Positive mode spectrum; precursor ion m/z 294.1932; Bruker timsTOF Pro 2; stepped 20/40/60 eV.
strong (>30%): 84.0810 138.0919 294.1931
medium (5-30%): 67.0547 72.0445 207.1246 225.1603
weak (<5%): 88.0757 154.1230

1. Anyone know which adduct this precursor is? [M+H]+
2. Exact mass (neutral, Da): 293.1852
3. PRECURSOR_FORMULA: C14H24N5O2+
4. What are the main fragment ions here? 225.1603 C12H21N2O2+, 207.1246 C10H15N4O+, 138.0919 C8H12NO+, 84.0810 C5H10N+, 72.0445 C3H6NO+
5. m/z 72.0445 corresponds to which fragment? C3H6NO+
6. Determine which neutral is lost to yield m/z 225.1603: C2H3N3
7. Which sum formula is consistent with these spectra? C14H23N5O2
8. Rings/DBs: 6
9. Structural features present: amide, alcohol, tertiary amine, pyrrolidine
10. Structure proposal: O=C(CCn1cncn1)NC1CCCC1N1CCC(O)C1
